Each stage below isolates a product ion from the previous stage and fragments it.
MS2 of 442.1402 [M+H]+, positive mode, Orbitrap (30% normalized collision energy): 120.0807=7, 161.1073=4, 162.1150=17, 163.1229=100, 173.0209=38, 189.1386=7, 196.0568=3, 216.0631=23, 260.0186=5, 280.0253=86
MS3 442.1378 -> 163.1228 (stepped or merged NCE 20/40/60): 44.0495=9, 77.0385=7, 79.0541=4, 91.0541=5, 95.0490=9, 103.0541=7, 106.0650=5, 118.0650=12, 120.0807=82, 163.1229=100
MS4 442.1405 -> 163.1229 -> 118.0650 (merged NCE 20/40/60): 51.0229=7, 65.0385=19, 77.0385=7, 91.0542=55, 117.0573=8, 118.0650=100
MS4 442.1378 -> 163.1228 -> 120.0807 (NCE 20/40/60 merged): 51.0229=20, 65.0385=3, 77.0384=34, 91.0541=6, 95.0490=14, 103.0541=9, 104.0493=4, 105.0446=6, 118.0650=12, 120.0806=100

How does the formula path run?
C20H23F3N3O3S+ -(C10H8F3NO3S)-> C10H15N2+ -(C2H7N)-> C8H8N+
C20H23F3N3O3S+ -(C10H8F3NO3S)-> C10H15N2+ -(C2H5N)-> C8H10N+
Formula: C20H22F3N3O3S
Smiles: c1(C(F)(F)F)ccccc1C(=O)NCCS(=O)(=O)N1CCN(c2ccccc2)CC1
